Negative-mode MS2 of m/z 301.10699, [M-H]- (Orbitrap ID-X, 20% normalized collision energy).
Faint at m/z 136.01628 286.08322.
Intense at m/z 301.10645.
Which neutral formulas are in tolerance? C18H19FOS (+0.7 ppm), C9H22N2O7S (-1.7 ppm), C7H20Cl2N8O (+1.8 ppm), C11H23ClO7 (+3.4 ppm), C17H18O5 (-3.8 ppm); 22 CHNOPSFCl formulas within 5 ppm. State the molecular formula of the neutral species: C17H18O5. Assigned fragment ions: 136.01628 C7H4O3-. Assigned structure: COc1cc(OC)cc(C(C)C(=O)c2ccc(O)cc2O)c1.
